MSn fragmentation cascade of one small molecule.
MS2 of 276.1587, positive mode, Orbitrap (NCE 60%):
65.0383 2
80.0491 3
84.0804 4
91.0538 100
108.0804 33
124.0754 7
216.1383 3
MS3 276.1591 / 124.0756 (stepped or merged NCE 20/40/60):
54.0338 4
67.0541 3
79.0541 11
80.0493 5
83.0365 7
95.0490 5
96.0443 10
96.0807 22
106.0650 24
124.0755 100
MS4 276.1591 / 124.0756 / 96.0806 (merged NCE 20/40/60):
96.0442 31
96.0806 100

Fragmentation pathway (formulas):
C16H22NO3+, minus C9H12O2 gives C7H10NO+, minus CO gives C6H10N+
{"adduct": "[M+H]+", "formula": "C16H21NO3", "smiles": "COC(=O)C12CCCN1CC(OCc1ccccc1)C2"}
